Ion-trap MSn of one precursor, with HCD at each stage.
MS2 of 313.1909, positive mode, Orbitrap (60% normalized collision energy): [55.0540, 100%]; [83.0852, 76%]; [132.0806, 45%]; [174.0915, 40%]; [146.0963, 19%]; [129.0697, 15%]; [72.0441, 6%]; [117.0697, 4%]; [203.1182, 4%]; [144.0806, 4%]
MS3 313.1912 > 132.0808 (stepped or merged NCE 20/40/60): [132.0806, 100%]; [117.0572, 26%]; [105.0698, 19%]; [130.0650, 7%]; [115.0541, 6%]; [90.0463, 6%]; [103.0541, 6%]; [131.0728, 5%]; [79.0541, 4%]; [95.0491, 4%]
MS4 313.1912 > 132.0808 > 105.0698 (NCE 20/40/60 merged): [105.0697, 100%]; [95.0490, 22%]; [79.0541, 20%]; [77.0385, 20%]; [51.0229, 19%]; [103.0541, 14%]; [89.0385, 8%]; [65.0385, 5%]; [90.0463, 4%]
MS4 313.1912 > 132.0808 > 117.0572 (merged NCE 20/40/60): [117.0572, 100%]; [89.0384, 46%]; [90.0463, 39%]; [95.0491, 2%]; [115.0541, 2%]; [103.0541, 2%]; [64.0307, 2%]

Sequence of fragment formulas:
C19H25N2O2+ -(C10H15NO2)-> C9H10N+ -(CHN)-> C8H9+
C19H25N2O2+ -(C10H15NO2)-> C9H10N+ -(CH3)-> C8H7N+
1. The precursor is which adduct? [M+H]+
2. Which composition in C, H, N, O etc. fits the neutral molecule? C19H24N2O2
3. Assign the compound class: Organoheterocyclic compounds > Tetrahydroisoquinolines
4. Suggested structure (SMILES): O=C(C1CCCCC1)N1CC(=O)N2CCc3ccccc3C2C1
5. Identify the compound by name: Praziquantel
